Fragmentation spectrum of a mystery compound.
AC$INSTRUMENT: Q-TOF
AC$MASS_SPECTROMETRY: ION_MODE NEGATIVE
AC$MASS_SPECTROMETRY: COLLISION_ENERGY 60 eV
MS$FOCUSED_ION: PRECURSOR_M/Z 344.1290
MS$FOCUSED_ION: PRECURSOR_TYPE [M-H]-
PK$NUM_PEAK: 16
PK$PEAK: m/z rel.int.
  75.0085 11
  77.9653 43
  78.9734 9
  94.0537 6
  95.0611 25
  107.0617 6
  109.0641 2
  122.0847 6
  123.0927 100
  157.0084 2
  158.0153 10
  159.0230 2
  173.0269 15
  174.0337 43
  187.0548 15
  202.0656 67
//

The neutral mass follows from [M-H]- as 344.1290 + 1.0073 = 345.1363 Da.
Within 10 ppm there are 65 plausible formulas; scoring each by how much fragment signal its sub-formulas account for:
C14H23N3O5S +1.3 ppm, 100%
C9H24ClN7O3S +3.7 ppm, 98%
C12H20FN7O2S -5.9 ppm, 96%
Top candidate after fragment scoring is C14H23N3O5S at +1.3 ppm with RDBE 5.
Sub-formulas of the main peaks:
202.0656 C7H12N3O2S-, loss of C7H10O3
174.0337 C5H8N3O2S-, loss of C9H14O3
123.0927 C7H11N2-, loss of C7H11NO5S
95.0611 C5H7N2-, loss of C9H15NO5S
77.9653 NO2S-, loss of C14H22N2O3
Structural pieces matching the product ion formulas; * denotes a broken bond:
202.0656 *N(*)S(=O)(=O)c1c(C)nn(CC)c1C
123.0927 *c1c(C)nn(CC)c1C
95.0611 *c1c(C)nn(*)c1C
Taken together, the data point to CCn1nc(C)c(S(=O)(=O)N2CCC(OCC(=O)O)CC2)c1C (C14H23N3O5S).
